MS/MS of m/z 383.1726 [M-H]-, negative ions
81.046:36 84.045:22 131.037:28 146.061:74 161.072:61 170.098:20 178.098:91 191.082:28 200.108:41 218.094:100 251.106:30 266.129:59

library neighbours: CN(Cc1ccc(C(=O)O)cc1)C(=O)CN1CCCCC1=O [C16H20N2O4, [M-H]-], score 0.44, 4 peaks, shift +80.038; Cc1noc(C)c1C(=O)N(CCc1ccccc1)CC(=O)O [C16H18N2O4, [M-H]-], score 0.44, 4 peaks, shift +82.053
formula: C20H24N4O4
precursor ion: C20H23N4O4-
fragments: 218.094 C11H12N3O2-; 178.098 C9H12N3O-; 146.061 C9H8NO-
smiles: CN(Cc1ccc(C(=O)O)cc1)C(=O)C1CCC(=O)N(C)C1c1cnn(C)c1
instrument: Bruker timsTOF Pro 2
collision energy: 40 eV
ccs: 200.5
